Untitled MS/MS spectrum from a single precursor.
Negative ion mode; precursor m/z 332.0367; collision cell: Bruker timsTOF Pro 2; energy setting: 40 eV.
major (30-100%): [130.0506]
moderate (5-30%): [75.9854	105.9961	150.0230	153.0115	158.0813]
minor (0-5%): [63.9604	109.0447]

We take [M-H]-, so the intact neutral weighs 332.0367 + 1.0073 = 333.0440 Da.
Elemental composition C13H16ClNO5S (+0.6 ppm, RDBE 6), picked from 91 formulas within 10 ppm.
Sub-formulas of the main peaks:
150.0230 C4H8NO3S-, loss of C9H7ClO2
130.0506 C5H8NO3-, loss of C8H7ClO2S
105.9961 C2H4NO2S-, loss of C11H11ClO3
75.9854 CH2NOS-, loss of C12H13ClO4
Spectrum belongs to 4-[2-(3-chlorophenyl)ethanesulfonyl]morpholine-2-carboxylic acid (C13H16ClNO5S); structure given as O=C(O)C1CN(S(=O)(=O)CCc2cccc(Cl)c2)CCO1.
